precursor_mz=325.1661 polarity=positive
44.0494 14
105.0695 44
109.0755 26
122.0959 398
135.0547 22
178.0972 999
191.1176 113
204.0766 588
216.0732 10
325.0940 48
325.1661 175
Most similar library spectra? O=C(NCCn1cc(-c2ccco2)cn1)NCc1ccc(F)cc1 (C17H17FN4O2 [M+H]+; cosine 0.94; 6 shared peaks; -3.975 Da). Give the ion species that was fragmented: [M+H]+. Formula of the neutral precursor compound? C18H20N4O2. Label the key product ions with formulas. 204.0766 C10H10N3O2+, 191.1176 C11H15N2O+, 178.0972 C9H12N3O+, 122.0959 C8H12N+, 105.0695 C8H9+. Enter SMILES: O=C(NCCc1ccccc1)NCCn1cc(-c2ccco2)cn1. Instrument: Orbitrap ID-X. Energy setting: NCE 15.
